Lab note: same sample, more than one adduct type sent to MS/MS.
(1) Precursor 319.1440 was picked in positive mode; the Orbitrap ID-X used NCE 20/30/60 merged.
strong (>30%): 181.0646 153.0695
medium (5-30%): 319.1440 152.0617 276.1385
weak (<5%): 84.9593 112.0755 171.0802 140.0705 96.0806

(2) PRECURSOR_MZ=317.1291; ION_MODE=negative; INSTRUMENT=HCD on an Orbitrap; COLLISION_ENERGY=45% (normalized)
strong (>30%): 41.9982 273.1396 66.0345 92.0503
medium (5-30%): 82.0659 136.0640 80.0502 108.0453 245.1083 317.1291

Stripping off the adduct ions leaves 318.1367 from 319.1440 as [M+H]+, 318.1364 from 317.1291 as [M-H]-.
Formula: C20H18N2O2
Fragments: from the [M+H]+ precursor, 181.0646 C13H9O+; 153.0695 C12H9+; 152.0617 C12H8+
Smiles: c1ccccc1-c1ccc(C(=O)Nc2onc3c2CCCC3)cc1
